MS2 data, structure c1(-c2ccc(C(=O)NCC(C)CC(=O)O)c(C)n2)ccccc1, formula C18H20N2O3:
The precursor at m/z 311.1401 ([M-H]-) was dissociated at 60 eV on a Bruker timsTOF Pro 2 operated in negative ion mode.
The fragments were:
Masse 77.0379 Int. 4 C6H5-
Masse 90.0339 Int. 4 C6H4N-
Masse 115.0550 Int. 14
Masse 166.0674 Int. 7 C12H8N-
Masse 168.0815 Int. 100 C12H10N-
